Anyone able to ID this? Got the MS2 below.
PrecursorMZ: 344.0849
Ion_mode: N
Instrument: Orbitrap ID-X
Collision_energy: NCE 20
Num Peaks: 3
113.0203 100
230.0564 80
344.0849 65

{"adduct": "[M-H]-", "neutral_mass": "345.0925", "formula": "C17H13F2N3O3", "rdbe": "12", "smiles": "CCOC(=O)c1cnn2ccc(NC(=O)c3c(F)cccc3F)cc12"}
